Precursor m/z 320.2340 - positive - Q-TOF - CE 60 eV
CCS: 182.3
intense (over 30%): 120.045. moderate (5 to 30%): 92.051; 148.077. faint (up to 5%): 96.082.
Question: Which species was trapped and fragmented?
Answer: [M+H]+
Question: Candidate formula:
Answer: C18H29N3O2
Question: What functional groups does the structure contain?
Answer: amide, alcohol, tertiary amine, piperidine
Question: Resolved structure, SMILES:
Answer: CC(C)N1CCC(O)(CNC(=O)c2cc[nH]c2C2CCC2)CC1
Question: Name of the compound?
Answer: 2-cyclobutyl-N-{[4-hydroxy-1-(propan-2-yl)piperidin-4-yl]methyl}-1H-pyrrole-3-carboxamide
